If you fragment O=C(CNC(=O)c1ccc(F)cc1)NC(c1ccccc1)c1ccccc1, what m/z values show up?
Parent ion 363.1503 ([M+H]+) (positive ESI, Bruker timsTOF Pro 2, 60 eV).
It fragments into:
strong (>30%): 152.062 165.070 [C13H9+] 166.076 [C13H10+] 167.086 [C13H11+]
medium (5-30%): 128.061 151.053
weak (<5%): 123.024 [C7H4FO+]
